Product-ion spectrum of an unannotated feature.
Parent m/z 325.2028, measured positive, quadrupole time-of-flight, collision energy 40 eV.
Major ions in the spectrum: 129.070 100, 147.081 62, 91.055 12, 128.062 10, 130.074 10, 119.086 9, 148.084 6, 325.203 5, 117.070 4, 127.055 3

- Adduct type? [M+H]+
- Molecular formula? C19H24N4O
- Identify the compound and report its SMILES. CCCc1ccccc1C(=O)N1CCn2c(CC3CC3)nnc2C1
